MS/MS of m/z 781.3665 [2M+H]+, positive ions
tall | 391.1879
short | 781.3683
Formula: C20H26N2O6
Instrument: Bruker timsTOF Pro 2
Collision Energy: 20 eV
Ccs: 277.0
